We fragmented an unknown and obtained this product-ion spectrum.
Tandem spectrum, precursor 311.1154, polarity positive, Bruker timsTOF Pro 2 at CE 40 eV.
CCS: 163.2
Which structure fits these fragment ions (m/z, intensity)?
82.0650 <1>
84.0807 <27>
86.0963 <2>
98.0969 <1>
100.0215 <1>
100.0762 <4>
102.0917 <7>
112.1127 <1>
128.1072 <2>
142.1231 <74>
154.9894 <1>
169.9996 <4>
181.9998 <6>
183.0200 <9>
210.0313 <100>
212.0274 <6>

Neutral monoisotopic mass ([M+H]+): 311.1154 - 1.0073 = 310.1081 Da
Considering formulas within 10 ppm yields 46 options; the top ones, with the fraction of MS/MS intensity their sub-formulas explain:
C11H17F3N4OS +2.0 ppm, 98%
C9H14N10OS +2.7 ppm, 98%
C16H14N4O3 +4.9 ppm, 97%
Equally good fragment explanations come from C11H17F3N4OS and C9H14N10OS. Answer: C11H17F3N4OS, with +2.0 ppm error and RDBE 4.
Observed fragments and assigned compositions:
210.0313 C6H7F3N3S+, loss of C5H11NO
181.9998 C4H3F3N3S+, loss of C7H15NO
169.9996 C3H3F3N3S+, loss of C8H15NO
142.1231 C8H16NO+, loss of C3H2F3N3S
102.0917 C5H12NO+, loss of C6H6F3N3S
100.0762 C5H10NO+, loss of C6H8F3N3S; methylene-morpholinium
84.0807 C5H10N+, loss of C6H8F3N3OS
The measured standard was N-[2-(3-methylmorpholin-4-yl)propyl]-5-(trifluoromethyl)-1,3,4-thiadiazol-2-amine (C11H17F3N4OS), SMILES O1CCN(C(C)CNc2nnc(C(F)(F)F)s2)C(C)C1.
